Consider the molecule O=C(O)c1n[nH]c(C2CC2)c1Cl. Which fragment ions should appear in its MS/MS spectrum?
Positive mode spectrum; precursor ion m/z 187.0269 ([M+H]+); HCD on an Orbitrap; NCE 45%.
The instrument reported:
#m/z;intensidade %;atribuição
51.0227;31;
53.0383;10;
77.0382;41;
78.0334;6;
78.0460;36;
86.9628;10;
86.9992;16;
95.0488;100;
105.0331;9;
105.0443;29;C6H5N2+
112.9785;7;
187.0267;30;C7H8ClN2O2+
